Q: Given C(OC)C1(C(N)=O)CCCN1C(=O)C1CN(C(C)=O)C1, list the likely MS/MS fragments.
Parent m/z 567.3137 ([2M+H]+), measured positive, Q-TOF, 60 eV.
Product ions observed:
82.0667 37 C5H8N+
114.0921 999 C6H12NO+
136.0762 37 C8H10NO+
148.0771 90 C9H10NO+
168.1031 272 C9H14NO2+
171.1138 61 C8H15N2O2+
180.1027 207 C10H14NO2+
181.0974 83 C9H13N2O2+
197.1286 35 C10H17N2O2+
239.1388 86 C12H19N2O3+
243.1337 24
Ion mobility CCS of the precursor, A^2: 229.4
